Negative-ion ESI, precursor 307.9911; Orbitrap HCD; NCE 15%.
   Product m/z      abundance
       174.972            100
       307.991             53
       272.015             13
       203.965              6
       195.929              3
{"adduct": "[M-H]-", "formula": "C11H13Cl2NO3S", "fragments": "272.015 C11H11ClNO3S-", "groups": "amide, sulfonamide, benzene ring, aryl chloride", "smiles": "Cc1ccc(Cl)c(S(=O)(=O)NC(=O)C(C)C)c1Cl"}
